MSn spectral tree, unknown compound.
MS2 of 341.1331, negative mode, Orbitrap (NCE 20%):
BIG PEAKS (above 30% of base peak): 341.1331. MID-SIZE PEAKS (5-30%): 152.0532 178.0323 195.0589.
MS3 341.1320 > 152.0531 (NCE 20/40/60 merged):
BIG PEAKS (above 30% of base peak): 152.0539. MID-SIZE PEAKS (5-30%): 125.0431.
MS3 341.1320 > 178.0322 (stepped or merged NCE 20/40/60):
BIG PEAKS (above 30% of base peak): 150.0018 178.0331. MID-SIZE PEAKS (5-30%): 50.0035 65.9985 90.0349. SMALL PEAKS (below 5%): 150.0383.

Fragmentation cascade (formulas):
C19H21N2O2S- -(C11H11NO2)-> C8H10NS-
C19H21N2O2S- -(C10H13NO)-> C9H8NOS-
Precursor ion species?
[M-H]-
Elemental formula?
C19H22N2O2S
Elucidated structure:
CCC(C(=O)Nc1sc2c(c1C(N)=O)CCCC2)c1ccccc1
